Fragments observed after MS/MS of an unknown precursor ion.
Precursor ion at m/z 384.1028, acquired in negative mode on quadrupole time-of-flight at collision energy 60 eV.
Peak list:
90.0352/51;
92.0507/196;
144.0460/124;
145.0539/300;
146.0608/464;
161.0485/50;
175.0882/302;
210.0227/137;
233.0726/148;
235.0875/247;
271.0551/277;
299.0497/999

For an [M-H]- ion, the uncharged species has mass 384.1028 + 1.0073 = 385.1101 Da.
Tolerance 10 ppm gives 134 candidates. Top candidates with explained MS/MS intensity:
C17H13F2N7O2 +0.5 ppm, 100%
C12H19N9O2S2 -0.6 ppm, 100%
C19H19N3O4S +1.2 ppm, 100%
C18H21ClFNO5 +2.2 ppm, 100%
Candidates C19H19N3O4S and C17H13F2N7O2 explain the spectrum equally; C19H19N3O4S is correct (+1.2 ppm, RDBE 12).
Diagnostic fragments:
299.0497 C15H11N2O3S-, loss of C4H7NO
271.0551 C14H11N2O2S-, loss of C5H7NO2
210.0227 C9H8NO3S-, loss of C10H10N2O
175.0882 C10H11N2O-, loss of C9H7NO3S
146.0608 C9H8NO-, loss of C10H10N2O3S
145.0539 C9H7NO-, loss of C10H11N2O3S
144.0460 C9H6NO-, loss of C10H12N2O3S
92.0507 C6H6N-, loss of C13H12N2O4S
90.0352 C6H4N-, loss of C13H14N2O4S
Cleaved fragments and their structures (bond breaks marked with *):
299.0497 *c1cccc(NS(=O)(=O)c2ccc3c(c2)CCC(=O)N3)c1
210.0227 *S(=O)(=O)c1ccc2c(c1)CCC(=O)N2
175.0882 *Nc1cccc(C(=O)NC2CC2)c1
146.0608 *c1ccc2c(c1)CCC(=O)N2
Structure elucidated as O=C1CCc2cc(S(=O)(=O)Nc3cccc(C(=O)NC4CC4)c3)ccc2N1; its formula is C19H19N3O4S.
